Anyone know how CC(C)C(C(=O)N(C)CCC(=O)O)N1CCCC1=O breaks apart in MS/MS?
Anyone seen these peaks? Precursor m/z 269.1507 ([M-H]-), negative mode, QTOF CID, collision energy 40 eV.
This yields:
84.0459:999 98.0613:36 102.0563:221 139.0515:238 154.0742:186 197.1300:877
CCS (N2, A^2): 163.2
